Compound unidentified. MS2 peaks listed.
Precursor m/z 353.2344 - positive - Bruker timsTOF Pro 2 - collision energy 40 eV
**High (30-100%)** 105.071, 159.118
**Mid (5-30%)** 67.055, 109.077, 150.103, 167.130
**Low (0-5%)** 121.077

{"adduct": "[M+H]+", "formula": "C21H28N4O", "rdbe": "10", "smiles": "Cc1ccccc1C1(C(=O)N2CC(N)C(c3cn(C)cn3)C2)CCCC1"}
